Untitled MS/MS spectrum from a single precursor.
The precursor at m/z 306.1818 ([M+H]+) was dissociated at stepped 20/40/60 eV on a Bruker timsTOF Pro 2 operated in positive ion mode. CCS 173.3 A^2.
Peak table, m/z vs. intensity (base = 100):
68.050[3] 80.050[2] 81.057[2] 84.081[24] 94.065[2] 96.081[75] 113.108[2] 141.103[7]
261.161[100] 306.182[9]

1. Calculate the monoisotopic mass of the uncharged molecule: 305.1739
2. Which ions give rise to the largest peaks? 261.161 C15H21N2O2+, 141.103 C7H13N2O+, 96.081 C6H10N+, 84.081 C5H10N+, 68.050 C4H6N+
3. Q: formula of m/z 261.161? C15H21N2O2+
4. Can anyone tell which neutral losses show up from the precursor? CH3NO (formamide (or NH3 + CO)) to 261.161
5. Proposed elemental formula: C16H23N3O3
6. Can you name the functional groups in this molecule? amide; tertiary amine; benzene ring; piperidine
7. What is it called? 1-{[(2-phenoxyethyl)carbamoyl]methyl}piperidine-2-carboxamide
8. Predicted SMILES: NC(=O)C1CCCCN1CC(=O)NCCOc1ccccc1
